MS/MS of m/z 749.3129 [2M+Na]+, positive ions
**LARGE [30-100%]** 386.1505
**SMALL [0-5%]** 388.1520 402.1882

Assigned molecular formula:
C18H25N3O3S
Which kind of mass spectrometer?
Bruker timsTOF Pro 2
Collision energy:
60 eV
CCS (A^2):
273.5
